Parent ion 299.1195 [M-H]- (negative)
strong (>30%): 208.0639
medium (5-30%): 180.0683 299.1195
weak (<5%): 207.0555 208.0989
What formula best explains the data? C20H16N2O. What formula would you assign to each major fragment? 208.0639 C13H8N2O-; 180.0683 C12H8N2-. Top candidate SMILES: c1cccc2[nH]c(-c3ccc(OCc4ccccc4)cc3)nc12. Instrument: Orbitrap ID-X. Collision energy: NCE 20/30/60 merged.
